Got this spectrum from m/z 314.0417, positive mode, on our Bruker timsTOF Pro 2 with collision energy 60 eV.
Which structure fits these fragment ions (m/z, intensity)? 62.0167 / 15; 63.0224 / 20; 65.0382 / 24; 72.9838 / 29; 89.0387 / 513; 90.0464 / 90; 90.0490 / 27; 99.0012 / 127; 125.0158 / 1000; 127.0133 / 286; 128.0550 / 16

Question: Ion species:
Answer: [M+H]+
Question: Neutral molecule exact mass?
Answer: 313.0340
Question: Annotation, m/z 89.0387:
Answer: C7H5+
Question: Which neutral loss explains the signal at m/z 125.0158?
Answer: C7H8FNO2S
Question: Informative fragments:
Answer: 125.0158 = chlorobenzyl
Question: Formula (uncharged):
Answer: C14H13ClFNO2S
Question: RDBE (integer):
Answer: 8
Question: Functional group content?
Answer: sulfonamide; benzene ring; aryl fluoride; aryl chloride
Question: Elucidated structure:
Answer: c1ccc(S(=O)(=O)N(C)Cc2ccccc2Cl)cc1F
